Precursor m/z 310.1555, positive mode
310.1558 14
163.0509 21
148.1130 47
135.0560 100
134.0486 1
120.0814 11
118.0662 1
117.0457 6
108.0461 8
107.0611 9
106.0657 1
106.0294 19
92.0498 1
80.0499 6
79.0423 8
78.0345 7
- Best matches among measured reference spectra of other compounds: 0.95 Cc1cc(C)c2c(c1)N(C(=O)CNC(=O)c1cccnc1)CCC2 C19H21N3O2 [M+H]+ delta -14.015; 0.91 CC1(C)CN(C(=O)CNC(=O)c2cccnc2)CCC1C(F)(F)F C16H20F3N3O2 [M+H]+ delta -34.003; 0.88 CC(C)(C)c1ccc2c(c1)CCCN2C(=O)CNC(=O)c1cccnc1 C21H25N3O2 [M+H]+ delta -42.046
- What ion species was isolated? [M+H]+
- Neutral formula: C18H19N3O2
- how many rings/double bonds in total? 11
- Suggested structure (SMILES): CC1CCN(C(=O)CNC(=O)c2cccnc2)c2ccccc21
- MS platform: Bruker timsTOF Pro 2
- Energy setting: stepped 20/40/60 eV
- Collision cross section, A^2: 186.8
